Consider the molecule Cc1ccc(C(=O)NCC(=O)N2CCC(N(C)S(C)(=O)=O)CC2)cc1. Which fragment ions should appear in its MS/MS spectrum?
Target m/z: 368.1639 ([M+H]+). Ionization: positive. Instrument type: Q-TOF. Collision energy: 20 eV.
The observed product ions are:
30-100%	193.101
5-30%	176.072; 148.076; 119.049; 84.081
0-5%	368.165; 195.096
